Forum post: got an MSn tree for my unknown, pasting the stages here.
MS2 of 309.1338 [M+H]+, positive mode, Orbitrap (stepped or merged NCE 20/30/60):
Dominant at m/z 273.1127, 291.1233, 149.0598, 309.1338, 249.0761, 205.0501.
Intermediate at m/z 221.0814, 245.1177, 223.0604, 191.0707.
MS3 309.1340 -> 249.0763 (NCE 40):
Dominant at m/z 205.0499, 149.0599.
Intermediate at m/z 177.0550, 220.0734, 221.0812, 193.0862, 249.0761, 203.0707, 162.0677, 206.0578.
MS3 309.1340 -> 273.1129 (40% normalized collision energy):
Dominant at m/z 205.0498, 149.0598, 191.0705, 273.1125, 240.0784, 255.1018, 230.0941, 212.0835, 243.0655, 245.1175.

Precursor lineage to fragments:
C16H21O6+ -(C3H8O)-> C13H13O5+
C16H21O6+ -(H4O2)-> C16H17O4+
Question: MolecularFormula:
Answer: C16H20O6
Question: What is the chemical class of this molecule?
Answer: Isocoumarins and derivatives
Question: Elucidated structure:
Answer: C(C(C)O)C(O)Cc1cc2cc(OC)cc(OC)c2c(=O)o1
